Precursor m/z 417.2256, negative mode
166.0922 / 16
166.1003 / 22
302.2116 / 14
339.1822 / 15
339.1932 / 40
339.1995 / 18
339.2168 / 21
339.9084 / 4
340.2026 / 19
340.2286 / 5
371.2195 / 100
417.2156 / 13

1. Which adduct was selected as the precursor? [M+HCOO]-
2. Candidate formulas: C19H28N6O2 (+0.1 ppm), C12H33N6O5P (+6.4 ppm), C15H34ClFN4O3 (-7.9 ppm), C17H35F2O4P (+8.9 ppm), C16H32N6O2S (-9.0 ppm); 42 CHNOPSFCl formulas within 10 ppm
3. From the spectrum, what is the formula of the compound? C19H28N6O2
4. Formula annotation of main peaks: 371.2195 C19H27N6O2-; 339.1932 C18H23N6O-; 166.1003 C8H12N3O-
5. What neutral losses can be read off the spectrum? CH2O2 (formic acid from the adduct) to 371.2195
6. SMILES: n1cc(C(=O)NCC2CC(OC)CN2c2cc(C)ncn2)c(C)n1CCC
7. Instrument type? Bruker timsTOF Pro 2
8. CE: 20 eV
9. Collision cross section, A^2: 281.3
